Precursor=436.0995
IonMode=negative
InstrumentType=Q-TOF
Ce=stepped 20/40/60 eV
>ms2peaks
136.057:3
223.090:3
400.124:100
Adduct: [M+Cl]-
Formula: C21H21ClFN3O2
Fragments: 400.124 C21H20ClFN3O2-, 136.057 C8H7FN-
Rdbe: 12
Smiles: O=C(NCCc1c[nH]c2cc(Cl)ccc12)c1cc(F)ccc1N1CCOCC1
